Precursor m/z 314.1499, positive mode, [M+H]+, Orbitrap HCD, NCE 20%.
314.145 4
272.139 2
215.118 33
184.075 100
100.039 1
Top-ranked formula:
C17H19N3O3
Major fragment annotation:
215.118 C13H15N2O+; 184.075 C12H10NO+
Double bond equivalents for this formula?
10
Structure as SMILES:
CC(=O)NCC(=O)N(C)Cc1cccnc1Oc1ccccc1
Identity:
2-ACETAMIDO-N-METHYL-N-[(2-PHENOXYPYRIDIN-3-YL)METHYL]ACETAMIDE
